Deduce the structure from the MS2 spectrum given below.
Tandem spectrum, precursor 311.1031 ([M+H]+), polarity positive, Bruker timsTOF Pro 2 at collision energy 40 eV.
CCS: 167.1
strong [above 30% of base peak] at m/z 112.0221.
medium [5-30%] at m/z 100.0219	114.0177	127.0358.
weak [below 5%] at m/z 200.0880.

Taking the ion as [M+H]+, the neutral mass is 311.1031 - 1.0073 = 310.0958 Da.
Exam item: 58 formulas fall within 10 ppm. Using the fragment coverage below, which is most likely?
C10H14N8O2S -0.7 ppm, 100%
C15H16F2N2OS +2.2 ppm, 100%
C9H18N4O6S +3.6 ppm, 100%
C12H14F4N2O3 +5.7 ppm, 100%
Coverage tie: C15H16F2N2OS and C10H14N8O2S. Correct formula C15H16F2N2OS, mass error +2.2 ppm, RDBE 8.
Observed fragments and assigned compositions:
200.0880 C10H12F2NO+, loss of C5H5NS
127.0358 C7H5F2+, loss of C8H12N2OS
112.0221 C5H6NS+, loss of C10H11F2NO
100.0219 C4H6NS+, loss of C11H11F2NO
Proposed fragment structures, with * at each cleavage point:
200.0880 *N(CC)C(=O)Cc1ccc(F)c(F)c1
127.0358 *Cc1ccc(F)c(F)c1
112.0221 *CCc1nccs1
100.0219 *Cc1nccs1
Hit: 2-(3,4-difluorophenyl)-N-ethyl-N-[2-(1,3-thiazol-2-yl)ethyl]acetamide, C15H16F2N2OS, CCN(CCc1nccs1)C(=O)Cc1ccc(F)c(F)c1
